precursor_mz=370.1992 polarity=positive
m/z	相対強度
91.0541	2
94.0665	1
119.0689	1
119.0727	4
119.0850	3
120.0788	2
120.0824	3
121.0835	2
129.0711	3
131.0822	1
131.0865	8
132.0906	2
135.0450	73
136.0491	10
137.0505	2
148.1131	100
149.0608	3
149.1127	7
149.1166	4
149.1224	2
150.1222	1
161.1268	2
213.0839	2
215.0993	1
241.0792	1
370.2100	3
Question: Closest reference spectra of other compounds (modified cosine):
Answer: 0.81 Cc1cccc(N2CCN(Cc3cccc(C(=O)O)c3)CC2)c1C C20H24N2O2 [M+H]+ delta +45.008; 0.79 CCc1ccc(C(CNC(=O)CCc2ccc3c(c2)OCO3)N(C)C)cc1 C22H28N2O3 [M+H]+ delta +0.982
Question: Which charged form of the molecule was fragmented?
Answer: [M+Na]+
Question: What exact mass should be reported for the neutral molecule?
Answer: 347.2097
Question: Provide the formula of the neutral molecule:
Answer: C20H29NO4
Question: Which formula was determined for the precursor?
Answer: C20H29NNaO4+
Question: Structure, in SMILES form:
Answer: O=C(N1CCC(CCO)(CCO)CC1)C1(c2ccccc2)CCCO1
Question: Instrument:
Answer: Bruker timsTOF Pro 2
Question: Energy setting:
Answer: 40 eV
Question: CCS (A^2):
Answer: 190.1
